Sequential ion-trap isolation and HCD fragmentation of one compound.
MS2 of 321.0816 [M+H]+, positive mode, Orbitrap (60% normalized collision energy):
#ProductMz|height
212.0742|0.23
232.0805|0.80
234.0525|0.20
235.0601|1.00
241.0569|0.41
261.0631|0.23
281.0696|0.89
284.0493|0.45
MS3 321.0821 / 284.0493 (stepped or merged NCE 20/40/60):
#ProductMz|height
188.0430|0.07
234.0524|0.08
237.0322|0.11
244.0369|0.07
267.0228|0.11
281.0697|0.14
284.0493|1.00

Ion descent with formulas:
C14H11F6N2+, minus FH4N gives C14H7F5N+
Formula: C14H10F6N2
Name: 2,2'-Bis(trifluoromethyl)benzidine
Smiles: Nc1ccc(-c2ccc(N)cc2C(F)(F)F)c(C(F)(F)F)c1
